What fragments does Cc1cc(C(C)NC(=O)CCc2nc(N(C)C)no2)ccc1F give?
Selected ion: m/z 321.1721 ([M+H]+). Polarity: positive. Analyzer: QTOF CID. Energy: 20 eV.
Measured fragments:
Abundant [>30%] | 137.077 [C9H10F+]
Less abundant [5-30%] | 168.077 [C7H10N3O2+], 185.103 [C7H13N4O2+]
Low abundance [<5%] | 100.040
